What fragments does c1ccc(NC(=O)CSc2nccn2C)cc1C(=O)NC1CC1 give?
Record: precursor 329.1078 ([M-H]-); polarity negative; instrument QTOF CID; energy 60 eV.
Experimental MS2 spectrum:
**high [over 30%]** 113.0185
**mid [5 to 30%]** 81.0476,97.9952
